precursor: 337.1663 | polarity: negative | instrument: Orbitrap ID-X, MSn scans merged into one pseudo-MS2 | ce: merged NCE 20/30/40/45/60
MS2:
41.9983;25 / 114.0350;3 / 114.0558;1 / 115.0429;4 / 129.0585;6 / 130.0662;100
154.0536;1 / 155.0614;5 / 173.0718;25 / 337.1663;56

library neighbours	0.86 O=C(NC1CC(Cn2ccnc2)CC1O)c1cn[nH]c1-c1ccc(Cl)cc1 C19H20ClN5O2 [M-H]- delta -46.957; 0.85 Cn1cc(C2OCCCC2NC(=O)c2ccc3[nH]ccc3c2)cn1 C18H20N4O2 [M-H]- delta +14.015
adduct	[M-H]-
formula	C19H22N4O2
fragments	173.0718 C10H9N2O-; 155.0614 C10H7N2-; 130.0662 C9H8N-; 129.0585 C9H7N-; 41.9983 CNO-
smiles	Cc1ccc2[nH]c(C(=O)NC3CCCc4c3cnn4CCO)cc2c1
